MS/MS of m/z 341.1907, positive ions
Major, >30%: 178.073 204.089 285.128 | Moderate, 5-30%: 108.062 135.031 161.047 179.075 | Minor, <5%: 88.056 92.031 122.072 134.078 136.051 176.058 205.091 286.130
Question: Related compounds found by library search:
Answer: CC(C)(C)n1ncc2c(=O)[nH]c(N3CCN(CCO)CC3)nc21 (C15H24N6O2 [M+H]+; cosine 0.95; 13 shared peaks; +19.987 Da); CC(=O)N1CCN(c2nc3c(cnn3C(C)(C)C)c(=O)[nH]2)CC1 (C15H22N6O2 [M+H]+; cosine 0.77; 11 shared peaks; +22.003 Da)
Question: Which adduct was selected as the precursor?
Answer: [M+H]+
Question: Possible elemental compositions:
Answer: C15H33O4PS (-0.9 ppm), C10H28N8OS2 (+2.0 ppm), C15H22F2N6O (+3.3 ppm), C16H27F3O4 (-8.0 ppm); 38 CHNOPSFCl formulas within 10 ppm
Question: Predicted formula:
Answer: C15H22F2N6O
Question: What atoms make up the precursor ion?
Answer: C15H23F2N6O+
Question: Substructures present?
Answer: tertiary amine; piperazine; pyrazole; pyrimidine
Question: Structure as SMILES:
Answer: C1CN(CC(F)F)CCN1c1nc2c(cnn2C(C)(C)C)c(=O)[nH]1
Question: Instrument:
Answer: Bruker timsTOF Pro 2
Question: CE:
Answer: 40 eV
Question: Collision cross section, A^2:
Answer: 182.1
